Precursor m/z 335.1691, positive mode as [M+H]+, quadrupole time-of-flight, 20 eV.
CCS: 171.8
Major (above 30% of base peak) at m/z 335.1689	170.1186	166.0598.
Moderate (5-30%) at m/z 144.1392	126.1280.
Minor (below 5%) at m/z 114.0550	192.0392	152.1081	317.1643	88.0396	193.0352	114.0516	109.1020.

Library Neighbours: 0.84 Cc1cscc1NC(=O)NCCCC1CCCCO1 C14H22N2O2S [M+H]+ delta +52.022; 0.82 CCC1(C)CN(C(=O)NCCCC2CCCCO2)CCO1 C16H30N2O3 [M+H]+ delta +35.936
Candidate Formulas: C14H21F3N4O2 (+0.5 ppm), C18H29Cl2F (-3.6 ppm), C12H26F3N2O3P (-4.5 ppm); 36 CHNOPSFCl formulas within 10 ppm
Formula: C14H21F3N4O2
Fragments: 192.0392 C6H5F3N3O+; 170.1186 C9H16NO2+; 166.0598 C5H7F3N3+; 144.1392 C8H18NO+; 126.1280 C8H16N+
Smiles: CCC1(CO)CCCN(C(=O)Nc2ccn(CC(F)(F)F)n2)C1
Name: 3-ethyl-3-(hydroxymethyl)-N-[1-(2,2,2-trifluoroethyl)-1H-pyrazol-3-yl]piperidine-1-carboxamide
